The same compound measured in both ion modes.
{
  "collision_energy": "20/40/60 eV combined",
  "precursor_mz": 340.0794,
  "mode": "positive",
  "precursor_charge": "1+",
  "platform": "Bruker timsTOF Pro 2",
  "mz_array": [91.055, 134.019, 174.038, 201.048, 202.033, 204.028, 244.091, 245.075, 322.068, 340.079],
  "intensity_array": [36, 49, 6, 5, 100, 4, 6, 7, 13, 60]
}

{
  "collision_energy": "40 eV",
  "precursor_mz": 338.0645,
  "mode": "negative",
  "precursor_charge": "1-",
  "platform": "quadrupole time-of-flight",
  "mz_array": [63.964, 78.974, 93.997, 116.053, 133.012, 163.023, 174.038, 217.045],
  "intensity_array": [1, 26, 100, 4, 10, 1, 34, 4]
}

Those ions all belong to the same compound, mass 339.0721 from 340.0794 as [M+H]+, 339.0718 from 338.0645 as [M-H]-.
FORMULA: C14H17N3O3S2
FRAGMENTS: from the [M+H]+ precursor, 322.068 C14H16N3O2S2+; 245.075 C13H13N2OS+; 244.091 C13H14N3S+; 202.033 C11H8NOS+; 91.055 C7H7+
SMILES: n1c(C(=O)NCCNS(C)(=O)=O)csc1Cc1ccccc1
